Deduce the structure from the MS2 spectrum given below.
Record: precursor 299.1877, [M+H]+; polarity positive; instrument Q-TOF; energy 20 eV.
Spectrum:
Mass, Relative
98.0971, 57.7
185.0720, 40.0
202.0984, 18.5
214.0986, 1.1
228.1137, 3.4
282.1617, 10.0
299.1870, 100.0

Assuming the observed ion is [M+H]+, M is 299.1877 - 1.0073 = 298.1804 Da.
16 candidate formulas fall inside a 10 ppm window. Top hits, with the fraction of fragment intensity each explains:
C9H24ClFN8 +2.6 ppm, 100%
C17H22N4O +3.6 ppm, 100%
C9H26N6O3S +5.7 ppm, 100%
Result: C17H22N4O (+3.6 ppm, RDBE 9). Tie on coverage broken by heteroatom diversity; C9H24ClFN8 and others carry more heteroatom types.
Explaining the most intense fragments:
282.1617 C17H20N3O+, loss of ammonia (H3N)
228.1137 C13H14N3O+, loss of C4H9N
202.0984 C11H12N3O+, loss of C6H11N
185.0720 C11H9N2O+, loss of C6H14N2
98.0971 C6H12N+, loss of C11H11N3O
Likely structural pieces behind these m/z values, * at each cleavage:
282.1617 *C1CCN(C(=O)c2cc(C)n(-c3ccccc3)n2)C(C)C1
185.0720 *C(=O)c1cc(C)n(-c2ccccc2)n1
The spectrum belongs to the C17H22N4O compound C1C(N)CCN(C(=O)c2cc(C)n(-c3ccccc3)n2)C1C.
Other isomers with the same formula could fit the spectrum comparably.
